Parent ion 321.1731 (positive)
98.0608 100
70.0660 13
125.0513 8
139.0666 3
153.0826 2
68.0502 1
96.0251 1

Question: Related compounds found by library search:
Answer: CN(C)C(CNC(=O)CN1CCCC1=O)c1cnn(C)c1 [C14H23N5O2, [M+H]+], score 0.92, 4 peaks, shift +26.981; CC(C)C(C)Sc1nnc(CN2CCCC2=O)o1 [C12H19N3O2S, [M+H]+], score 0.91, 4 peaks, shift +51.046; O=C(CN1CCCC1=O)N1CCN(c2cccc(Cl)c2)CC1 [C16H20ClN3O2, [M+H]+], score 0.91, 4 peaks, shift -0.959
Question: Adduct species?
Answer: [M+H]+
Question: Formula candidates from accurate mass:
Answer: C16H21FN4O2 (+3.0 ppm), C19H20N4O (+6.6 ppm), C11H21F5N4O (+7.1 ppm); 29 CHNOPSFCl formulas within 10 ppm
Question: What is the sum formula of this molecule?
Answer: C16H21FN4O2
Question: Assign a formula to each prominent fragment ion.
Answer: 125.0513 C6H6FN2+; 98.0608 C5H8NO+; 70.0660 C4H8N+
Question: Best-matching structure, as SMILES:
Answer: CN1C(=O)CCC1C(=O)N1CCCN(c2ncccc2F)CC1
Question: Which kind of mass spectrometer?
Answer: Bruker timsTOF Pro 2
Question: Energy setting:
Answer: 60 eV
Question: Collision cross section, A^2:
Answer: 167.0
